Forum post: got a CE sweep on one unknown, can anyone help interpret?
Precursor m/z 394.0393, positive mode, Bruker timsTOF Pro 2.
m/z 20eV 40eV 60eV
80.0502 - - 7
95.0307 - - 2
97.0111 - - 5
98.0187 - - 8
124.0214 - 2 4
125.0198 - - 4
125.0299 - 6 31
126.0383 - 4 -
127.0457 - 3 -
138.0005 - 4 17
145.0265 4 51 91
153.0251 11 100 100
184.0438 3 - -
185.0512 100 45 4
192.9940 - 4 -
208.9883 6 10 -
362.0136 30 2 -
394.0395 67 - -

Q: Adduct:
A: [M+H]+
Q: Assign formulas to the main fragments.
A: 362.0136 C14H11F3NO3S2+; 145.0265 C7H4F3+; 138.0005 C6H4NOS+; 125.0299 C6H7NS+
Q: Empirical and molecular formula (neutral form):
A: C15H14F3NO4S2
Q: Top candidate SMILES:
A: COC(=O)c1c(NS(=O)(=O)c2ccccc2C(F)(F)F)sc(C)c1C
